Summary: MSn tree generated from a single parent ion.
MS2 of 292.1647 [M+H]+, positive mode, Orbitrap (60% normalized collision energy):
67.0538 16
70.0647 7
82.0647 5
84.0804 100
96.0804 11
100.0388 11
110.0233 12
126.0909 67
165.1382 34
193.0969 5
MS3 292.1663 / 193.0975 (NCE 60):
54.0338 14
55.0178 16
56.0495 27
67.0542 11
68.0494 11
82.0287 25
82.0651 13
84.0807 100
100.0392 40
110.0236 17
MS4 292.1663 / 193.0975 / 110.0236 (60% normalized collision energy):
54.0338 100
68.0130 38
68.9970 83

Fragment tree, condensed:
C15H22N3O3+, minus C5H9NO gives C10H13N2O2+, minus C5H9N gives C5H4NO2+
Question: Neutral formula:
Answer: C15H21N3O3
Question: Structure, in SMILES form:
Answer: CC(=O)N(CC1CCCN1C(=O)Cc1ccon1)C1CC1
